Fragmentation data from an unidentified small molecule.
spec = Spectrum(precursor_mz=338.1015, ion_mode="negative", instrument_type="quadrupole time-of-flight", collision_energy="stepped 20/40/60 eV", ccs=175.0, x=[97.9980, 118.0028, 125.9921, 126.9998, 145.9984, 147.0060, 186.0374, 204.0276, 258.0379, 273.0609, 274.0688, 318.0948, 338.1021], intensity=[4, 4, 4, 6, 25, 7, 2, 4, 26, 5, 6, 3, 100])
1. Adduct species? [M-H]-
2. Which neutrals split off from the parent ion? FH (hydrogen fluoride) to 318.0948
3. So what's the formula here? C17H16F3NO3
4. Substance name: 2,4,5-trifluoro-3-hydroxy-N-(3-hydroxy-1-phenylpropyl)-N-methylbenzamide
5. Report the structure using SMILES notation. CN(C(=O)c1cc(F)c(F)c(O)c1F)C(CCO)c1ccccc1
